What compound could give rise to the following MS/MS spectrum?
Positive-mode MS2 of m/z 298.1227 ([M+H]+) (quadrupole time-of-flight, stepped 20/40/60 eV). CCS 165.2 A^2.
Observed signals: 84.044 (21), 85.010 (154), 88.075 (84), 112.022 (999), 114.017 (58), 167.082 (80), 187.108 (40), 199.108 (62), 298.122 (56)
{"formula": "C13H19N3O3S", "rdbe": "6", "smiles": "COCCN(Cc1scnc1C)C(=O)C1CCC(=O)N1"}
